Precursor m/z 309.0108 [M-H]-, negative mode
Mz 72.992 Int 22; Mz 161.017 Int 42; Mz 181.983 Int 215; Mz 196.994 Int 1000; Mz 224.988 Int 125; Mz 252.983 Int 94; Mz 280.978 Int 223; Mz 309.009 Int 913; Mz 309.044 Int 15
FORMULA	C13H11ClN2O3S
FRAGMENTS	280.978 C11H6ClN2O3S-; 252.983 C10H6ClN2O2S-; 224.988 C9H6ClN2OS-
RDBE	9
SMILES	Cc1ccc(Cl)c2sc(NC(=O)C3=COCCO3)nc12
INSTRUMENT	Orbitrap ID-X
COLLISION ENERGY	stepped or merged NCE 20/45/60
